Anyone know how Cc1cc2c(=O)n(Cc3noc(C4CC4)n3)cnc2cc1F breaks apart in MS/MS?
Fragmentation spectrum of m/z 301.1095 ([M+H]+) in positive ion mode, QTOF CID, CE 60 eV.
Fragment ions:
92.050|13,
97.045|19,
107.029|22,
109.045|15 C7H6F+,
122.041|29,
124.057|23,
134.040|51,
136.056|25,
151.044|28,
152.051|20,
161.052|38 C9H6FN2+,
162.035|38 C9H5FNO+,
164.051|59,
177.047|80 C9H6FN2O+,
179.062|100 C9H8FN2O+,
203.062|11
Collision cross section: 169.6
